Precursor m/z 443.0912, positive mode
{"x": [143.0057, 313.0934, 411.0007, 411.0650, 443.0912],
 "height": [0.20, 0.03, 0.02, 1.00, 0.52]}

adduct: [M+H]+
formula: C21H16ClFN4O4
smiles: COC(=O)c1cccc(-n2ccn3c(=O)n(Cc4c(F)cccc4Cl)nc3c2=O)c1C
instrument: Orbitrap ID-X
collision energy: 20% (normalized)
